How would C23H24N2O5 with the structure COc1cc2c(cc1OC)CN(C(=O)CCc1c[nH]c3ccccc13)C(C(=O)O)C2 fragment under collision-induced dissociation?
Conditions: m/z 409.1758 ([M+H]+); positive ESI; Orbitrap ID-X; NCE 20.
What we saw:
DOMINANT [over 30%]: 238.107 [C12H16NO4+]
INTERMEDIATE [5 to 30%]: 130.065 [C9H8N+], 184.076 [C12H10NO+], 192.102 [C11H14NO2+]
MINOR [up to 5%]: 158.096, 172.076 [C11H10NO+], 236.092 [C12H14NO4+], 409.176 [C23H25N2O5+]
